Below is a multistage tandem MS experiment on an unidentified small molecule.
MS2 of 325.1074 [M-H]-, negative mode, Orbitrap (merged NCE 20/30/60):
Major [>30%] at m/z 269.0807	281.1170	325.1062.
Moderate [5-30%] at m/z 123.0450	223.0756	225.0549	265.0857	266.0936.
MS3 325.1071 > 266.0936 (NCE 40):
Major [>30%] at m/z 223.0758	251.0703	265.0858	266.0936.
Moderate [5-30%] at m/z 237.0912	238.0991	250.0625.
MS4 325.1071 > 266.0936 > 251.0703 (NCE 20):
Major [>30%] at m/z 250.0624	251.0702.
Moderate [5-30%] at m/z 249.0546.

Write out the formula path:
C19H17O5- -(C2H3O2)-> C17H14O3- -(CH3)-> C16H11O3-
So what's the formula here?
C19H18O5
Compound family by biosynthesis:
Polyketides; Aromatic polyketides
Inferred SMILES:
CC=C(C)c1cc(O)c(C)c2c1Oc1cc(O)cc(C)c1C(=O)O2
So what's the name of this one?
Unguinol
Where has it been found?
Aspergillus unguis
